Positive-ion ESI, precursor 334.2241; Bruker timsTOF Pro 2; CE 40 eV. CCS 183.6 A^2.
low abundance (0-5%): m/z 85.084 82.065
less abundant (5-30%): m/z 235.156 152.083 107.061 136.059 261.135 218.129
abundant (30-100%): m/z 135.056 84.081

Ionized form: [M+H]+
Give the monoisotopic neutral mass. 333.2165
What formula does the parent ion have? C17H28N5O2+
What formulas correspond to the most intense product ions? 261.135 C13H17N4O2+, 235.156 C12H19N4O+, 218.129 C12H16N3O+, 152.083 C7H10N3O+, 135.056 C7H7N2O+, 107.061 C6H7N2+, 84.081 C5H10N+
Suggest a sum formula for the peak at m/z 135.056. C7H7N2O+
To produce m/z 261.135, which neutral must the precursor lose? C4H11N
Diagnostic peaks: 84.081 = tetrahydropyridinium (piperidine type)
What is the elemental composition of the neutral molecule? C17H27N5O2
Double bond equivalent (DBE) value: 7
Which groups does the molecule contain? amide; urea; piperidine; pyrimidine
Which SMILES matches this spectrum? CCc1ncncc1C(=O)NC1CCN(C(=O)NC(C)(C)C)CC1
Compound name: N-[1-(tert-butylcarbamoyl)piperidin-4-yl]-4-ethylpyrimidine-5-carboxamide
